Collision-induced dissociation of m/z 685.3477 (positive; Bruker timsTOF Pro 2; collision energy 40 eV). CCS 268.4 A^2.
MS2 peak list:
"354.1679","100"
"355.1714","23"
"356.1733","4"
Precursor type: [2M+Na]+. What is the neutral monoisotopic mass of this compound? 331.1784. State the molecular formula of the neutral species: C19H25NO4. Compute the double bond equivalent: 8.
